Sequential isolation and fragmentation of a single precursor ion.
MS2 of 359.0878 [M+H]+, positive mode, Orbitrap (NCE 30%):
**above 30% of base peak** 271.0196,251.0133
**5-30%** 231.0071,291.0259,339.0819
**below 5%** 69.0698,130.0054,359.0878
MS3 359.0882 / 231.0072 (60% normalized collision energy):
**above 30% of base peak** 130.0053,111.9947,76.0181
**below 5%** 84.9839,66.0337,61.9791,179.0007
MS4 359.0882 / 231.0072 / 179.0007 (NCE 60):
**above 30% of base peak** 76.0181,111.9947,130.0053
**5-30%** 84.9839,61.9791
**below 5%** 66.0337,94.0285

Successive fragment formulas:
C15H15ClF3N4O+, minus C5H11F3 gives C10H4ClN4O+, minus C2N2 gives C8H4ClN2O+
Question: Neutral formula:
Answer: C15H14ClF3N4O
Question: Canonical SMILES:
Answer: O=C(NC1CCCC1)c1cnn(-c2ncccc2Cl)c1C(F)(F)F
